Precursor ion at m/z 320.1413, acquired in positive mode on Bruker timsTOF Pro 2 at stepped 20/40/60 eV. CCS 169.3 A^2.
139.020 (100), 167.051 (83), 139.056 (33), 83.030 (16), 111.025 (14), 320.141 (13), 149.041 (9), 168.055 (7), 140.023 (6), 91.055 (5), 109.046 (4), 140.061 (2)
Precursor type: [M+H]+. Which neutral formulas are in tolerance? C16H18FN3O3 (+2.5 ppm), C14H15F2N7 (-5.3 ppm), C11H16F3N7O (-8.8 ppm); 44 CHNOPSFCl formulas within 10 ppm. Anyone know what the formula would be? C16H18FN3O3. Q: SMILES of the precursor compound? CCOc1c(F)cccc1C(=O)N1CCC(c2nc(C)no2)C1.
